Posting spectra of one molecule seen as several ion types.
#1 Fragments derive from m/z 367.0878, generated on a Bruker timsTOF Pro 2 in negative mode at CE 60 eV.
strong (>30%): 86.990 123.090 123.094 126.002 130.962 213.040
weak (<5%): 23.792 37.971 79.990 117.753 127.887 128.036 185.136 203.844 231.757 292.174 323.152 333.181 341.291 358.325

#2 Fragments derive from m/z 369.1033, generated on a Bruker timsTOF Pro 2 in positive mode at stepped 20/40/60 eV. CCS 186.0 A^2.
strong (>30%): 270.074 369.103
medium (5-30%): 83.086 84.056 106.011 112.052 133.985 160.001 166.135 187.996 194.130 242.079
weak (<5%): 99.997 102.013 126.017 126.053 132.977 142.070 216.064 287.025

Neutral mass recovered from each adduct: 368.0951 from 367.0878 as [M-H]-, 368.0960 from 369.1033 as [M+H]+.
FORMULA	C13H19F3N4OS2
FRAGMENTS	from the [M-H]- precursor, 86.990 C3H3OS-
SMILES	C1(Nc2nnc(SC(C)C(=O)NCC(F)(F)F)s2)CCCCC1
NAME	2-{[5-(cyclohexylamino)-1,3,4-thiadiazol-2-yl]sulfanyl}-N-(2,2,2-trifluoroethyl)propanamide
